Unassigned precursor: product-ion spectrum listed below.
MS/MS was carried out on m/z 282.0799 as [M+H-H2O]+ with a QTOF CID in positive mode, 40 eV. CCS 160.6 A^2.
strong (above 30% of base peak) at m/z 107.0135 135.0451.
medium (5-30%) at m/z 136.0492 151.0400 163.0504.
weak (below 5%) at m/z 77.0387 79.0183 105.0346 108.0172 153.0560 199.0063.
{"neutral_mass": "299.0827", "precursor_ion": "C13H16NO4S+", "diagnostic_ions": "77.0387 = phenyl", "formula": "C13H17NO5S", "rdbe": "6", "smiles": "CN(C1(CO)CC1)S(=O)(=O)c1ccc2c(c1)OCCO2"}
